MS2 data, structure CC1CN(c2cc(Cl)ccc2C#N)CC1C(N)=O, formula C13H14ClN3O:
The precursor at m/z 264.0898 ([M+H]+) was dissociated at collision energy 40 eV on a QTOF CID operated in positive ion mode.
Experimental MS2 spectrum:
mass_to_charge: 219.070 abundance: 22, mass_to_charge: 217.054 abundance: 9, mass_to_charge: 203.041 abundance: 21, mass_to_charge: 202.043 abundance: 48, mass_to_charge: 201.036 abundance: 7, mass_to_charge: 184.100 abundance: 30, mass_to_charge: 183.093 abundance: 17, mass_to_charge: 182.085 abundance: 10, mass_to_charge: 177.023 abundance: 8, mass_to_charge: 169.079 abundance: 24, mass_to_charge: 167.074 abundance: 39, mass_to_charge: 165.023 abundance: 8, mass_to_charge: 163.007 abundance: 100, mass_to_charge: 135.995 abundance: 9, mass_to_charge: 83.050 abundance: 16
CCS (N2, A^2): 157.2
